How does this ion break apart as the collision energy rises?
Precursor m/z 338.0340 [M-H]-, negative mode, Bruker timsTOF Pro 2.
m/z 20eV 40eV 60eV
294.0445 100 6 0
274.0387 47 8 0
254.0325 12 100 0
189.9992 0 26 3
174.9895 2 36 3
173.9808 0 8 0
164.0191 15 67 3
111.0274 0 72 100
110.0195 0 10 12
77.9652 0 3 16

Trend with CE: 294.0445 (C11H14F2NO2S2-) dominant early, 111.0274 (C6H7S-) dominant late.
{"fragments": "294.0445 C11H14F2NO2S2-, 174.9895 C6H7O2S2-, 164.0191 C5H7FNO2S-, 111.0274 C6H7S-, 110.0195 C6H6S-, 77.9652 NO2S-", "formula": "C12H15F2NO4S2", "smiles": "Cc1cc(C)c(S(=O)(=O)N2CCC(F)(F)C(C(=O)O)C2)s1"}
